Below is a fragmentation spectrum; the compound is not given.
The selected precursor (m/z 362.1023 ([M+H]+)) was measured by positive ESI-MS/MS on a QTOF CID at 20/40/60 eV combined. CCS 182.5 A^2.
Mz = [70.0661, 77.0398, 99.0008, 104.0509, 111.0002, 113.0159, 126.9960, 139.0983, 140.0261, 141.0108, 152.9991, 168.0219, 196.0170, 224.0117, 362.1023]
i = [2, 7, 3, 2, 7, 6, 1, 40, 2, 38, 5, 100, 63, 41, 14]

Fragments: 224.0117 C10H7ClNO3+; 196.0170 C9H7ClNO2+; 168.0219 C8H7ClNO+
Diagnostic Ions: 77.0398 = phenyl; 70.0661 = pyrrolinium (proline/pyrrolidine immonium)
Formula: C16H16ClN5O3
Groups: amide, lactam, benzene ring, pyrrolidine, aryl chloride
Smiles: O=C(CN1C(=O)COc2ccc(Cl)cc21)N1CCC(n2cncn2)C1
